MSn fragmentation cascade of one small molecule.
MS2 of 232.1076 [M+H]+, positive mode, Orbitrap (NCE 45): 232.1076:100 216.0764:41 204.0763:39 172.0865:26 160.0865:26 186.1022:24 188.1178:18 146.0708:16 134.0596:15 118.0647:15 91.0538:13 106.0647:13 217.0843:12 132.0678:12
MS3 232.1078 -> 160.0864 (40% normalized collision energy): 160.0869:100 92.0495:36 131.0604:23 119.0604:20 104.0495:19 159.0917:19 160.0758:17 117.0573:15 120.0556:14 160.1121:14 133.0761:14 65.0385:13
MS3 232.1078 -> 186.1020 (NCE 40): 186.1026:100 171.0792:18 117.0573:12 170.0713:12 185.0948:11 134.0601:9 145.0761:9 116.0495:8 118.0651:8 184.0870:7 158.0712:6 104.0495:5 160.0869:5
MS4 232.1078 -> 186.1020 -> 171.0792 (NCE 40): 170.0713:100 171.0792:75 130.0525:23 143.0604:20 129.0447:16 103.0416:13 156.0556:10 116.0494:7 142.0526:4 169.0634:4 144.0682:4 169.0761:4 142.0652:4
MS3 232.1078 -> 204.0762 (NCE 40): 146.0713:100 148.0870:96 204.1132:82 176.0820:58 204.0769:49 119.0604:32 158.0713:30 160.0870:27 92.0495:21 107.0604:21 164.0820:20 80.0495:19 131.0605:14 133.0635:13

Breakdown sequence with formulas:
C12H14N3O2+ -(C3H4O2)-> C9H10N3+
C12H14N3O2+ -(CH2O2)-> C11H12N3+ -(CH3)-> C10H9N3+
C12H14N3O2+ -(C2H4)-> C10H10N3O2+
Q: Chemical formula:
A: C12H13N3O2
Q: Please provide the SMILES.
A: c1(C(=O)O)cc(C2CC2)nc2c1c(C)nn2C
